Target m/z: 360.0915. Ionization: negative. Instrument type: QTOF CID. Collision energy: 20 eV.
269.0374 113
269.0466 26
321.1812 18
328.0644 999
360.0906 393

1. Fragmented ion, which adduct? [M-H]-
2. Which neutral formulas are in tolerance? C13H18Cl2FN7 (+0.8 ppm), C18H19NO5S (+1.1 ppm), C13H17ClF5N3O (+2.1 ppm), C9H24N5O4PS2 (-5.4 ppm), C16H18F3NO3S (+7.8 ppm); 97 CHNOPSFCl formulas within 10 ppm
3. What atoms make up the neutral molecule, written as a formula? C18H19NO5S
4. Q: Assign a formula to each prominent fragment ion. 328.0644 C17H14NO4S-; 269.0374 C11H11NO5S-
5. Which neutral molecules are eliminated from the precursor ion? CH4O (methanol) to 328.0644
6. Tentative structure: COC(=O)C(Cc1ccccc1)NC(=O)c1cccc(S(C)(=O)=O)c1
7. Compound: methyl 2-[(3-methanesulfonylphenyl)formamido]-3-phenylpropanoate
